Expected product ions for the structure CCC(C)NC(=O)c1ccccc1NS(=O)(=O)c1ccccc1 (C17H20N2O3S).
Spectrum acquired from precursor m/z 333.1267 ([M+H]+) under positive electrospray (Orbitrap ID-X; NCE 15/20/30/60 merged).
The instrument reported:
n,MZ,I
1,260.038,100
2,195.068,64
3,74.096,50
4,333.127,39
5,196.076,35
6,120.044,31
7,167.073,16
8,119.036,13
9,192.126,12
10,137.047,11
11,119.060,9
12,72.081,8
13,95.049,6
14,168.081,5
15,175.123,5
16,234.058,3
